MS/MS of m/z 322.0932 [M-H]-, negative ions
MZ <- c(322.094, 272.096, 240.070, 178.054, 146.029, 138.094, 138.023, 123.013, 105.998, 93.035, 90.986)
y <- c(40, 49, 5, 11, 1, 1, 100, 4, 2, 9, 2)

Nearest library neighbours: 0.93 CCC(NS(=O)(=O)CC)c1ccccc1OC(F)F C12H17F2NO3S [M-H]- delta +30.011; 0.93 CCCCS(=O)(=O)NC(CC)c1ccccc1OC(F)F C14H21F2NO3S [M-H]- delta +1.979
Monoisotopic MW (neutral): 323.1003
What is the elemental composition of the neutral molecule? C13H19F2NO4S
Which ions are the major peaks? 272.096 C12H18NO4S-; 178.054 C6H12NO3S-; 138.023 C3H8NO3S-
How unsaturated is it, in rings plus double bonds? 4
Give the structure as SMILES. O=S(=O)(CCOC)NC(CC)c1ccccc1OC(F)F
MS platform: Bruker timsTOF Pro 2
CE: 20 eV
CCS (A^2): 166.4
